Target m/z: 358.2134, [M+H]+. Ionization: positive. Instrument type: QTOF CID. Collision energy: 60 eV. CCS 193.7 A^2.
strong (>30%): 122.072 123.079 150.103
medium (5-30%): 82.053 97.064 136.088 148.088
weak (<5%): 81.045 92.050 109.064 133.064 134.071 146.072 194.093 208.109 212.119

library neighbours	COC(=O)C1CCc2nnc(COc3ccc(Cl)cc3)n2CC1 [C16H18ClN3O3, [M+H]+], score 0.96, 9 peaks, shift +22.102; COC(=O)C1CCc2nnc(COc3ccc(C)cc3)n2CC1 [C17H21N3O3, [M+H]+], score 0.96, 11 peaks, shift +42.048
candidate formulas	C20H27N3O3 (+2.5 ppm), C12H31N5O5S (+4.3 ppm), C16H31F3NO2P (+4.7 ppm), C15H33FNO5P (-5.4 ppm), C17H31N3O3S (-7.0 ppm); 41 CHNOPSFCl formulas within 10 ppm
formula	C20H27N3O3
groups	ester, methoxy, benzene ring
smiles	COC(=O)C1CCc2nnc(COc3cc(C)ccc3C(C)C)n2CC1
